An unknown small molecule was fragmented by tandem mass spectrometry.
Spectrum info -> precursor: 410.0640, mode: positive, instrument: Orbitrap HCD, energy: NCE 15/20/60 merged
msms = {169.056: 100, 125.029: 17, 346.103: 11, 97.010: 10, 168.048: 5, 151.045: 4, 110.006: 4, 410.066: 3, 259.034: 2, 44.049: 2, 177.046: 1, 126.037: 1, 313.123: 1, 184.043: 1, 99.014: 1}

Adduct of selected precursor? [M+H]+. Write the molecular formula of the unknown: C17H16FN3O4S2. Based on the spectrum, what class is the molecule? Isoquinolines and derivatives / Isoquinolones and derivatives. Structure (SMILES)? O=c1[nH]ccc2cc(F)c(NS(=O)(=O)c3ccc(N4CCC(O)C4)s3)cc12.
